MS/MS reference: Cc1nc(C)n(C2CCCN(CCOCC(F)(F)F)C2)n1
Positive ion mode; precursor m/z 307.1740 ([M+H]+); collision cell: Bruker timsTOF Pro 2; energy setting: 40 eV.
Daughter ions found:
Peak m/z | I(rel) | Annotation
----- | ----- | -----
210.1106 | 100 | C9H15F3NO+
182.0794 | 26 | C7H11F3NO+
127.0368 | 17 | C4H6F3O+
84.0810 | 12 | C5H10N+
156.0638 | 9 | C5H9F3NO+
110.0968 | 6 | C7H12N+
82.0648 | 2 | C5H8N+
